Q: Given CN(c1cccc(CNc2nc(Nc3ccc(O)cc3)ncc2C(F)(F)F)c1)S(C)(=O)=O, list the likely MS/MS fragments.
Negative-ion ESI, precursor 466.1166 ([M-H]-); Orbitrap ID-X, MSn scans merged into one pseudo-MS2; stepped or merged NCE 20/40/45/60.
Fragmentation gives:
ProductMz: 78.9853 120.0812 132.0328 133.0405 206.0598 221.0830 298.1097 313.0968 325.0967 326.1044 327.1122 328.1200 342.1353 346.1102 347.1180 367.1243 368.1320 388.1393 466.1170
INTENSITY: 14 13 47 72 12 11 16 11 24 100 77 35 13 32 27 20 10 26 50
ann: [CH3O2S-] [C8H10N-] - - - - [C18H12N5-] - - - - - - [C19H13FN5O-] - [C19H19N4O2S-] [C19H16F2N5O-] [C19H17F3N5O-] [C20H19F3N5O3S-]
